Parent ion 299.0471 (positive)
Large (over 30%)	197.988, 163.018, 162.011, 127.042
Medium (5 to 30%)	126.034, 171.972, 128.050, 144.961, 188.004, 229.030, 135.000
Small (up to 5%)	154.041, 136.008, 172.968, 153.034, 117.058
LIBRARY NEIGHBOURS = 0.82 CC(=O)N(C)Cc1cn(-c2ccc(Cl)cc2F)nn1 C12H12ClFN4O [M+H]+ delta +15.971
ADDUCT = [M+H]+
CANDIDATE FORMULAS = C13H12FO5P (-2.7 ppm), C12H12Cl2N4O (+3.4 ppm), C13H12F2N2S2 (-3.9 ppm), C9H8FN6O3P (+6.3 ppm), C15H10ClF3O (+8.7 ppm); 66 CHNOPSFCl formulas within 10 ppm
FORMULA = C12H12Cl2N4O
FRAGMENTS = 154.041 C9H4N3+; 144.961 C6H3Cl2+
RDBE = 8
GROUPS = amide, benzene ring, aryl chloride
SMILES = CC(=O)N(C)Cc1cn(-c2cccc(Cl)c2Cl)nn1
NAME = N-{[1-(2,3-dichlorophenyl)-1H-1,2,3-triazol-4-yl]methyl}-N-methylacetamide
INSTRUMENT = Bruker timsTOF Pro 2
COLLISION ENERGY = 40 eV
CCS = 163.8
